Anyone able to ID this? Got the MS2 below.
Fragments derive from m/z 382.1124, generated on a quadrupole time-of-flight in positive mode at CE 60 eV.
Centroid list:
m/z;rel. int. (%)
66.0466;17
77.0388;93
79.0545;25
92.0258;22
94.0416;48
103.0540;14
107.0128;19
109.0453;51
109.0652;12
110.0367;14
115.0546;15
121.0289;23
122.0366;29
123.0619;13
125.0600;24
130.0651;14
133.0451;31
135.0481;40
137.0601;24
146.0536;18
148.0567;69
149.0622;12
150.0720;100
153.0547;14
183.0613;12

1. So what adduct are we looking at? [M+H]+
2. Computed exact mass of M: 381.1046
3. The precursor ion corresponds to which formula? C18H21FNO5S+
4. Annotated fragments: 150.0720 C9H9FN+; 148.0567 C9H7FN+; 77.0388 C6H5+
5. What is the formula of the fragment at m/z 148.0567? C9H7FN+
6. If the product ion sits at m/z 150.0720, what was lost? C9H12O5S
7. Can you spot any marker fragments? 109.0453 = fluorobenzyl; 77.0388 = phenyl
8. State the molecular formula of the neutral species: C18H20FNO5S
9. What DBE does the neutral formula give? 9
10. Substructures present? methoxy; sulfonamide; benzene ring; morpholine; aryl fluoride
11. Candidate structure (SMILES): COc1ccc(S(=O)(=O)N2CCOC(c3ccc(F)cc3)C2)cc1OC
